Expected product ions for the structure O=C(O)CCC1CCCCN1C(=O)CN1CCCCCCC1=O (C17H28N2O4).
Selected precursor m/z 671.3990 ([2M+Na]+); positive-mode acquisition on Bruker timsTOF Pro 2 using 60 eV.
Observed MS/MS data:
{162.089, 31} = C8H13NNaO+ | {190.084, 45} = C9H13NNaO2+ | {208.095, 87} = C9H15NNaO3+ | {347.195, 999} = C17H28N2NaO4+
Ion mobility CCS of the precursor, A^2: 251.5
